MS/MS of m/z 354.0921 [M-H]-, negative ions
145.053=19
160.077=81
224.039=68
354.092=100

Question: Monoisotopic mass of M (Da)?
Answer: 355.0991
Question: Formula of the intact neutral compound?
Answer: C18H17N3O3S
Question: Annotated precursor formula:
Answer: C18H16N3O3S-
Question: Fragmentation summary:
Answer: 224.039 C10H10NO3S-, 160.077 C10H10NO-, 145.053 C9H7NO-
Question: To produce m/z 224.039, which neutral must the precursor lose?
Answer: C8H6N2
Question: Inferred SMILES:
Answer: CC1(C)C(=O)Nc2ccc(S(=O)(=O)Nc3cccc4cc[nH]c34)cc21
Question: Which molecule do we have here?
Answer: N-(1H-indol-7-yl)-3,3-dimethyl-2-oxo-2,3-dihydro-1H-indole-5-sulfonamide
Question: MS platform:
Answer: Bruker timsTOF Pro 2
Question: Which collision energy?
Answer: 20/40/60 eV combined
Question: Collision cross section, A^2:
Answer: 181.9
